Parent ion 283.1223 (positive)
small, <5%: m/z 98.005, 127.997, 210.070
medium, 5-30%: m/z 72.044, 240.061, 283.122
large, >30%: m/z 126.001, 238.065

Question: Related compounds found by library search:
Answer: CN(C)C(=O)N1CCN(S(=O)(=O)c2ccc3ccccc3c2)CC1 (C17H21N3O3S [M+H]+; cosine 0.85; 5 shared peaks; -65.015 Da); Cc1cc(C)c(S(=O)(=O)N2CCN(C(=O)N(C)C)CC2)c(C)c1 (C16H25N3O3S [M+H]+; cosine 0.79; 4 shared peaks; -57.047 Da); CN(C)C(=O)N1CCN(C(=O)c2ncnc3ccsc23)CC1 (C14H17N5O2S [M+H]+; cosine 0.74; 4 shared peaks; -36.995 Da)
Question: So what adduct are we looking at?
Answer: [M+H]+
Question: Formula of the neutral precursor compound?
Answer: C12H18N4O2S
Question: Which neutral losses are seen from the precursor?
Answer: C2H7N (dimethylamine or ethylamine) to 238.065
Question: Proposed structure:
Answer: Cc1cc(C(=O)N2CCN(C(=O)N(C)C)CC2)ns1
Question: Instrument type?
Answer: Bruker timsTOF Pro 2
Question: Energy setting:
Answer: 20 eV
Question: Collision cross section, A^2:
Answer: 159.2
